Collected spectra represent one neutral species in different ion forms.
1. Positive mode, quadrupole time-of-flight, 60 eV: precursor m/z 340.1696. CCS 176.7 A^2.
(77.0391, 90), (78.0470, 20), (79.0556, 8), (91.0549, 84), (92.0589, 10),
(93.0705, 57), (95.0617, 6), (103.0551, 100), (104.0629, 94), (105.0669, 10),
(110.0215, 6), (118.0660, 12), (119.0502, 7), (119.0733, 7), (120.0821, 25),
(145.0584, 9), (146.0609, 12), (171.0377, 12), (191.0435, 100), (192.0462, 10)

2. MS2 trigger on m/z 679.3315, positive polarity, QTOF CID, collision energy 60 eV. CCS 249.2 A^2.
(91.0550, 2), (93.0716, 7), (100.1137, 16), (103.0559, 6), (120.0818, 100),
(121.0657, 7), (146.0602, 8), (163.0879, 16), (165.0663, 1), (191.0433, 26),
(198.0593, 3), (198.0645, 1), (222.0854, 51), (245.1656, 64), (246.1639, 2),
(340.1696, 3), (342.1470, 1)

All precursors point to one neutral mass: 339.1623 from 340.1696 as [M+H]+, 339.1621 from 679.3315 as [2M+H]+.
{"formula": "C16H25N3O3S", "fragments": "from the [M+H]+ precursor, 104.0629 C8H8+, 103.0551 C8H7+, 93.0705 C7H9+, 91.0549 C7H7+, 77.0391 C6H5+", "smiles": "CNS(=O)(=O)Cc1ccc(CNC(=O)NC2CCCCC2)cc1"}
